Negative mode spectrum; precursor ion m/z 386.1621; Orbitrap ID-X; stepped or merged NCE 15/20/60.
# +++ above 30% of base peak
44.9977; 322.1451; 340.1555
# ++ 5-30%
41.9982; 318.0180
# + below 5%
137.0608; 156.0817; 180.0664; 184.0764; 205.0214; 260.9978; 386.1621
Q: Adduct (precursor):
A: [M+HCOO]-
Q: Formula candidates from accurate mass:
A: C21H19N5 (-0.4 ppm), C10H21F6N5O (-3.3 ppm), C20H23NO4 (+3.5 ppm), C10H22ClF2N9 (-4.6 ppm); 20 CHNOPSFCl formulas within 5 ppm
Q: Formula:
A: C20H23NO4
Q: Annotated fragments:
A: 340.1555 C20H22NO4-, 322.1451 C20H20NO3-, 180.0664 C9H10NO3-, 156.0817 C11H10N-, 41.9982 CNO-
Q: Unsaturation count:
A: 10
Q: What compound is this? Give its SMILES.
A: c1cccc2c1CCC(O)(CNC(=O)c1cc(OC)cc(OC)c1)C2
